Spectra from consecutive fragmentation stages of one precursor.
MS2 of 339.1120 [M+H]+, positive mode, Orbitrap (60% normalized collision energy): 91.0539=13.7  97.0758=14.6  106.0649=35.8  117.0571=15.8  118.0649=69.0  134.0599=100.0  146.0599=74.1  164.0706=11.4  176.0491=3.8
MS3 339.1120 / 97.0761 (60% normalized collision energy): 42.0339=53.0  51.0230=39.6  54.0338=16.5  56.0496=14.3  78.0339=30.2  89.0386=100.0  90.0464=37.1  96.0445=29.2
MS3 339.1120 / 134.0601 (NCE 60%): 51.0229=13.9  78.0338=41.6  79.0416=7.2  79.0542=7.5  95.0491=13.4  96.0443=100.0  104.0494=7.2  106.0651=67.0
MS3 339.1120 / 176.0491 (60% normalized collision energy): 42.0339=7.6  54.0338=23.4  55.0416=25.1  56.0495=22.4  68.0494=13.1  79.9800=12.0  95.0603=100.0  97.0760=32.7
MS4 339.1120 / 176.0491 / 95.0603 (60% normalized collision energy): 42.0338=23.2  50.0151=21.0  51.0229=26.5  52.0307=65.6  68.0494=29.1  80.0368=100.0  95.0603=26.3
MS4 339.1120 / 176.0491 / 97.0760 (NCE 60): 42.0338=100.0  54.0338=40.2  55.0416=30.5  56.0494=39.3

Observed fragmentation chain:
C14H19N4O4S+, minus C9H10N2O4S gives C5H9N2+
C14H19N4O4S+, minus C6H11N3O3S gives C8H8NO+
C14H19N4O4S+, minus C9H9NO2 gives C5H10N3O2S+, minus H3NO2S gives C5H7N2+
C14H19N4O4S+, minus C9H9NO2 gives C5H10N3O2S+, minus HNO2S gives C5H9N2+
{"formula": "C14H18N4O4S", "smiles": "Cc1cnn(C)c1S(=O)(=O)NCC(Cc1ccccn1)C(=O)O"}
